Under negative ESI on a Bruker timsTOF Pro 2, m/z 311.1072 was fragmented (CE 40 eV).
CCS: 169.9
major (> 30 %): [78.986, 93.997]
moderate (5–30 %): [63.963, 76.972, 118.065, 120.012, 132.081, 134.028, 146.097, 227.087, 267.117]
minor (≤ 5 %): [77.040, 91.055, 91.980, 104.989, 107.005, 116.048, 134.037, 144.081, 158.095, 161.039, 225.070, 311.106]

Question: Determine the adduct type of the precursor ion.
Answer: [M-H]-
Question: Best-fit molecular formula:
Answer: C14H20N2O4S
Question: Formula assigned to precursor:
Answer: C14H19N2O4S-
Question: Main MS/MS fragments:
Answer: 132.081 C9H10N-; 120.012 C3H6NO2S-; 118.065 C8H8N-; 93.997 CH4NO2S-; 78.986 CH3O2S-
Question: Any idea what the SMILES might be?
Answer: c1(C(=O)O)ccccc1CN1CCN(S(C)(=O)=O)C(C)C1
Question: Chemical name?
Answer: 2-{[(3R)-4-methanesulfonyl-3-methylpiperazin-1-yl]methyl}benzoic acid
